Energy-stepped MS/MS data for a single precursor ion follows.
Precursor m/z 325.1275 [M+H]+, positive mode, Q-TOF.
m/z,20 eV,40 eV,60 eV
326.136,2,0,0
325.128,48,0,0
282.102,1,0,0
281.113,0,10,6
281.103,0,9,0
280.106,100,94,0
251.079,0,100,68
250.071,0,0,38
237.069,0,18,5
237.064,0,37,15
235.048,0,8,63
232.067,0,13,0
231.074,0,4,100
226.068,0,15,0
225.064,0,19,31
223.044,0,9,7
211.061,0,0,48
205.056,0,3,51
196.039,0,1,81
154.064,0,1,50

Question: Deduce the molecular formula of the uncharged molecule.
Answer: C15H15F3N4O
Question: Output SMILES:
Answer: NC(=O)C1CN(c2cc(C(F)(F)F)nc3ccccc23)CCN1
Question: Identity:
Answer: 4-[2-(trifluoromethyl)quinolin-4-yl]piperazine-2-carboxamide
